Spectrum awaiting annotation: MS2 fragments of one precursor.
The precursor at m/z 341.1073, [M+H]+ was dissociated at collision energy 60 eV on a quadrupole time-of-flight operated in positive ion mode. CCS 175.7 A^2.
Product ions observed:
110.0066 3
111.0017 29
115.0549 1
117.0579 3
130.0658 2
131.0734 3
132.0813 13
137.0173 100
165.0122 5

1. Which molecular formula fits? C17H16N4O2S
2. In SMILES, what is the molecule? NC(=O)C1CCN(C(=O)Cc2cn3ccsc3n2)c2ccccc21
3. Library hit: 1-(2-{imidazo[2,1-b][1,3]thiazol-6-yl}acetyl)-1,2,3,4-tetrahydroquinoline-4-carboxamide
